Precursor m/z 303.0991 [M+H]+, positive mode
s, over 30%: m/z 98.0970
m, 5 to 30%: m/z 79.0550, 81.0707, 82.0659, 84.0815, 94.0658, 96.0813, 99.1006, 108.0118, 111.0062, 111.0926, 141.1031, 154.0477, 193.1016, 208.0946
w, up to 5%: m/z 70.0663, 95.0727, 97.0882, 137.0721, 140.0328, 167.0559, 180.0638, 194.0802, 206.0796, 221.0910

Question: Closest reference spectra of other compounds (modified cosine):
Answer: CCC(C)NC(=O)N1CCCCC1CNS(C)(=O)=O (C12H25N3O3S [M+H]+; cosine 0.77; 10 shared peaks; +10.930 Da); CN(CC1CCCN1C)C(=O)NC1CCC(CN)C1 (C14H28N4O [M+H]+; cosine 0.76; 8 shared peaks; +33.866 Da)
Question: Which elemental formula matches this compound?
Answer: C10H17F3N2O3S
Question: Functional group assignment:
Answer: amide, sulfonamide, piperidine, trifluoromethyl
Question: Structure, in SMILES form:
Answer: CS(=O)(=O)NCC1CCCN(C(=O)CC(F)(F)F)C1
Question: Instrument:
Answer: Bruker timsTOF Pro 2
Question: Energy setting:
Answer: 40 eV
Question: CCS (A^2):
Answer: 156.0
